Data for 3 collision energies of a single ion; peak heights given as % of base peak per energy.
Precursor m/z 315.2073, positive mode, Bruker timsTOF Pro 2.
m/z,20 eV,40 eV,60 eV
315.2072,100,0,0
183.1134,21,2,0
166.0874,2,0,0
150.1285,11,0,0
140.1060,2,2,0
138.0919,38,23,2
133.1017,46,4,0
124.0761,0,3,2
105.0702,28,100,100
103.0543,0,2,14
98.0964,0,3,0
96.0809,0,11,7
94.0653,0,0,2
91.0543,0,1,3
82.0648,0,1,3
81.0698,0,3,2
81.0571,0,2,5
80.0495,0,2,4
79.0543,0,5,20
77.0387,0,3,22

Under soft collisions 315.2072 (C19H27N2O2+) leads; under hard collisions 105.0702 (C8H9+) leads.
Adduct	[M+H]+
Fragments	183.1134 C9H15N2O2+; 150.1285 C10H16N+; 138.0919 C8H12NO+; 133.1017 C10H13+; 105.0702 C8H9+; 103.0543 C8H7+; 96.0809 C6H10N+; 79.0543 C6H7+
Formula	C19H26N2O2
Smiles	CCC(C(=O)NC(C)Cc1ccccc1C)c1c(C)noc1C
Name	2-(3,5-dimethyl-1,2-oxazol-4-yl)-N-[1-(2-methylphenyl)propan-2-yl]butanamide
